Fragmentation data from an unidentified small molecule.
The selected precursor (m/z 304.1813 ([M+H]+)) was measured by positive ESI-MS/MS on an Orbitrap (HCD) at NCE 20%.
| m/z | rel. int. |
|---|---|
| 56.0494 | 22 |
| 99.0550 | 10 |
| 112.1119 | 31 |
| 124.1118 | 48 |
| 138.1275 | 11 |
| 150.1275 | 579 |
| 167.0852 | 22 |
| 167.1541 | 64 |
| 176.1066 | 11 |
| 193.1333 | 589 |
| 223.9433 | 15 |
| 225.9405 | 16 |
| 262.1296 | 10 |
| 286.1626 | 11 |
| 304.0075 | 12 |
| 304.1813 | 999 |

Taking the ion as [M+H]+, the neutral mass is 304.1813 - 1.0073 = 303.1740 Da.
How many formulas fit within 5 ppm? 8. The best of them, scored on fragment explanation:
C7H20F3N9O -0.9 ppm, 87%
C17H22FN3O -2.2 ppm, 96%
C9H24ClF2N7 -3.1 ppm, 81%
C12H25N5O2S +3.7 ppm, 94%
The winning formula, C17H22FN3O, shows a -2.2 ppm deviation and RDBE 8.
So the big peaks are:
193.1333 C11H17N2O+, loss of C6H6FN
167.1541 C10H19N2+, loss of C7H4FNO
150.1275 C10H16N+, loss of C7H7FN2O
124.1118 C8H14N+, loss of C9H9FN2O
112.1119 C7H14N+, loss of C10H9FN2O
We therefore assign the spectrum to O=C(Nc1ccccc1F)N1CC(N2CC3CCCC3C2)C1, a compound of formula C17H22FN3O.
Stereochemistry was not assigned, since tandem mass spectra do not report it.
